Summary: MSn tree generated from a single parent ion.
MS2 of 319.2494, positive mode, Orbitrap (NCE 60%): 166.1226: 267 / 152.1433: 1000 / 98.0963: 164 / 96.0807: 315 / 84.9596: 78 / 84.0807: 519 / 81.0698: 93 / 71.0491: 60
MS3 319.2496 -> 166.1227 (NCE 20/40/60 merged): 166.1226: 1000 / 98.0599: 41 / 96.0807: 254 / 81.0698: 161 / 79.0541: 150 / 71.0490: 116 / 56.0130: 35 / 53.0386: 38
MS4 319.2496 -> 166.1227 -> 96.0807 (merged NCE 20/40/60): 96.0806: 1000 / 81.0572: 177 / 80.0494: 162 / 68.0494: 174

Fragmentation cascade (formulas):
C18H31N4O+ -(C8H15N3)-> C10H16NO+ -(C4H6O)-> C6H10N+
- State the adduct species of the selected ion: [M+H]+
- Formula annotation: C18H30N4O
- Enter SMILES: Cc1nccn1CCCC(=O)N1CCC(CN2CCCC2)CC1
